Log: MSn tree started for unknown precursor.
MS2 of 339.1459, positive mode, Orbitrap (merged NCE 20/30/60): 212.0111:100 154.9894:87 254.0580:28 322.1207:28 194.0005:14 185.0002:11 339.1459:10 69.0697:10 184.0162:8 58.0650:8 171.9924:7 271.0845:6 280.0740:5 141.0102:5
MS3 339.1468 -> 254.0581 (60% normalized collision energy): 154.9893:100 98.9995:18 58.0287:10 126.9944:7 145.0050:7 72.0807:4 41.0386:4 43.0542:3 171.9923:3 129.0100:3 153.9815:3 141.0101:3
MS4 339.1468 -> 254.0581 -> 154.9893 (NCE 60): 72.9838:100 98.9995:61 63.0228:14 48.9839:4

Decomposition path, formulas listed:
C17H24ClN2O3+ -(C5H11N)-> C12H13ClNO3+ -(C5H9NO)-> C7H4ClO2+
{"adduct": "[M+H]+", "formula": "C17H23ClN2O3", "smiles": "CC(C)N(C(=O)COc1ccc(Cl)cc1C(N)=O)C1CCCC1"}
